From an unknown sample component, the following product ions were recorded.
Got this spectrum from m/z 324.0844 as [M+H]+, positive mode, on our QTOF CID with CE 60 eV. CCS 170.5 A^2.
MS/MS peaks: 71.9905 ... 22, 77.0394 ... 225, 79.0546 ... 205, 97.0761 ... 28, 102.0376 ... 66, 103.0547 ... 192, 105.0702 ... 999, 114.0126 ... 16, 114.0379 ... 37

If [M+H]+ is correct, the neutral compound is 324.0844 - 1.0073 = 323.0771 Da.
Mass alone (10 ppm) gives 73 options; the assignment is C14H17N3O2S2, error +2.8 ppm, RDBE 8.
Candidate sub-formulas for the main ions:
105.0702 C8H9+, loss of C6H9N3O2S2
103.0547 C8H7+, loss of C6H11N3O2S2
79.0546 C6H7+, loss of C8H11N3O2S2
77.0394 C6H5+, loss of C8H13N3O2S2; phenyl
Product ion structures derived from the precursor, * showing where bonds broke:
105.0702 *Cc1ccc(C)cc1
103.0547 *Cc1ccc(C)cc1
79.0546 *c1ccc(*)cc1
77.0394 *c1ccc(*)cc1
Identified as c1cc(C)ccc1CS(=O)(=O)c1nnc(N2CCCC2)s1 (molecular formula C14H17N3O2S2).
